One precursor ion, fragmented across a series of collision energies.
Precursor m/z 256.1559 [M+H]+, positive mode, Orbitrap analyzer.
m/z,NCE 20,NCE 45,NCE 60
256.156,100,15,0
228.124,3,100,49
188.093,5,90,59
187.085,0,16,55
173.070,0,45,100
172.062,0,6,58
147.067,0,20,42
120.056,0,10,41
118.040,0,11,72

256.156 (C14H18N5+) is most intense at low collision energy but is overtaken by 173.070 (C8H7N5+) at high collision energy.
Based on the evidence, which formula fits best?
C14H17N5
Canonical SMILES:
Cc1nn(C)c2nc(NCC3CCC3)c(C#N)cc12
